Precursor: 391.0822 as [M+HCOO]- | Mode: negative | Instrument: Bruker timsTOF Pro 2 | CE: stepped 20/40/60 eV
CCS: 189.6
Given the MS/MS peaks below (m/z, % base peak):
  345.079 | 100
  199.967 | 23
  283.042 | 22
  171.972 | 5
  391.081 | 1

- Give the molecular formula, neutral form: C15H20Cl2N2O3
- Any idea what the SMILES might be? O=C(NCc1ccc(Cl)c(Cl)c1)N1CCCC(OCCO)C1
